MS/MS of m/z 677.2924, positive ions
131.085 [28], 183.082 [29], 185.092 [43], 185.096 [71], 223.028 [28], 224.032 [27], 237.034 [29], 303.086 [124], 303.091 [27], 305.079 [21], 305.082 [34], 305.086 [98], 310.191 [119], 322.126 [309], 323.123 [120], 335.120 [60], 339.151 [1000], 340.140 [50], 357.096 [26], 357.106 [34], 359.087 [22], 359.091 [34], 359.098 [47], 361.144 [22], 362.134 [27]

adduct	[2M+H]+
formula	C20H19FN2O2
smiles	c1c(NC(=O)C2CC23CCCc2ccccc23)ccc(F)c1C(N)=O
instrument	Bruker timsTOF Pro 2
collision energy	40 eV
ccs	255.8
